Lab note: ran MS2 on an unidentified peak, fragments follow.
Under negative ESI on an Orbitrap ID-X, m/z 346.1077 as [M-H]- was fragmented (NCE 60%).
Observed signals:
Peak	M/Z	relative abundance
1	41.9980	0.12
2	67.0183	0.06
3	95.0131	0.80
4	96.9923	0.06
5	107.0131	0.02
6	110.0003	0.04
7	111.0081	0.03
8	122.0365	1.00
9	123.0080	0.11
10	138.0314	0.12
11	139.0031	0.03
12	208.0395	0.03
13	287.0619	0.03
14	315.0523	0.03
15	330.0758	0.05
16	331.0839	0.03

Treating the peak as [M-H]- leaves a neutral of 346.1077 + 1.0073 = 347.1150 Da.
Formula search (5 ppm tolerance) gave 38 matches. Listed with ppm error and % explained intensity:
C21H17NO4 -2.3 ppm, 99%
C12H19FN5O4P -2.6 ppm, 99%
C13H19ClFN5O3 -3.1 ppm, 99%
Coverage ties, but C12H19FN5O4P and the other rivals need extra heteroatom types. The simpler C21H17NO4 is right (-2.3 ppm; RDBE 14).
MS2 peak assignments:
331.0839 C20H13NO4-, loss of a methyl radical (CH3)
330.0758 C20H12NO4-, loss of CH4
122.0365 C7H6O2-, loss of C14H10NO2
41.9980 CNO-, loss of C20H16O3; cyanate
Compound: COc1cc(OC)cc(C(=O)Nc2ccc3c(c2)oc2ccccc23)c1; Formula: C21H17NO4
